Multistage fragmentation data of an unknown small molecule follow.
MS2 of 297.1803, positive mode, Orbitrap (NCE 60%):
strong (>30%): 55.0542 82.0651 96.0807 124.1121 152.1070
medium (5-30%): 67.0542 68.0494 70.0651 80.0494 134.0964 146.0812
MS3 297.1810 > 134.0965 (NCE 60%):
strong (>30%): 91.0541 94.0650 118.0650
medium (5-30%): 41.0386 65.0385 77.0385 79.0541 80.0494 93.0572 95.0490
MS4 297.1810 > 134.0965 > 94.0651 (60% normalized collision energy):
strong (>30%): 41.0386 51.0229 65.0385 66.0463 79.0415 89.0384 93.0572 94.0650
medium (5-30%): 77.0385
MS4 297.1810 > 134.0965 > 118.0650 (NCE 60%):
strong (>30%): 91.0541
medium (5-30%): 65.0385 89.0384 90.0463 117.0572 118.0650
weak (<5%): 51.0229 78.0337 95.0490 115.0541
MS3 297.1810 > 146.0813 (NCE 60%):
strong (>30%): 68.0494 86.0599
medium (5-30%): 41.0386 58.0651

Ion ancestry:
C15H25N2O4+ -(C6H13NO4)-> C9H12N+ -(C3H4)-> C6H8N+
C15H25N2O4+ -(C6H13NO4)-> C9H12N+ -(CH4)-> C8H8N+
C15H25N2O4+ -(C9H13NO)-> C6H12NO3+
- Which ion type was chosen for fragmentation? [M+H]+
- What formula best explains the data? C15H24N2O4
- Tentative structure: C1(C(=O)OC)CC(O)CN1C(=O)C1CCN(C2CC2)CC1
